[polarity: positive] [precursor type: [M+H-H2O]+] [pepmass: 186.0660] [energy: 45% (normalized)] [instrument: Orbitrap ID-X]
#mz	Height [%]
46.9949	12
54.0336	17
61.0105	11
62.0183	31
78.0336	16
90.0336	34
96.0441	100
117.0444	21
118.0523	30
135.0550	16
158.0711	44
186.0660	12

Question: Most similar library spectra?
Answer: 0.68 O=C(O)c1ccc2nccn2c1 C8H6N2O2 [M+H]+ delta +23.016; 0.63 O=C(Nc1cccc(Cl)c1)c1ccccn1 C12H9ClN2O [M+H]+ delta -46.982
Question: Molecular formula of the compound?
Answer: C10H9N3O2
Question: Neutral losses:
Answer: CO (carbon monoxide) to 158.0711
Question: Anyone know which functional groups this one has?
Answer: carboxylic acid; pyridine; pyrazole
Question: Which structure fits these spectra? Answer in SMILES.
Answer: Cc1cc(C(=O)O)nn1-c1ccccn1
